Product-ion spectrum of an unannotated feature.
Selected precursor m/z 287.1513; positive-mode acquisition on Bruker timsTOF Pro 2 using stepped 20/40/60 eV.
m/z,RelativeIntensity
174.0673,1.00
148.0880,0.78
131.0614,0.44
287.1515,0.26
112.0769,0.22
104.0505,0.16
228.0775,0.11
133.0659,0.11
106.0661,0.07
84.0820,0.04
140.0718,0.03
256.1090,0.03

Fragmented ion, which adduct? [M+H]+
What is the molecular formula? C15H18N4O2
Molecular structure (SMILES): CCc1cccnc1-c1noc(C2(C(=O)NC)CCC2)n1
